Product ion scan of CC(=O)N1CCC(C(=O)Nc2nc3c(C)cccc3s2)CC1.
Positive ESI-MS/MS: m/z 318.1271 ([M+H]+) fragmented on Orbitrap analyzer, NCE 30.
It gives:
M/Z,rel. int.,ion
165.0480,100.0,C8H9N2S+
112.0754,94.3,C6H10NO+
318.1282,39.8,C16H20N3O2S+
154.0861,21.2,C8H12NO2+
126.0910,20.0,C7H12NO+
168.0477,13.8,
84.0804,8.0,C5H10N+
125.0052,5.2,
120.0806,5.0,C8H10N+
